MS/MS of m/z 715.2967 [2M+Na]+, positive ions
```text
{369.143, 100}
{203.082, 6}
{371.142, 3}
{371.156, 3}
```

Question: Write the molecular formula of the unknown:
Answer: C18H22N2O5
Question: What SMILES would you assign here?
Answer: CC1(C(=O)OCCCn2c(=O)[nH]c3ccccc3c2=O)CCOCC1
Question: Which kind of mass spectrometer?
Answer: Bruker timsTOF Pro 2
Question: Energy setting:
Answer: 20/40/60 eV combined
Question: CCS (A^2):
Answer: 257.8
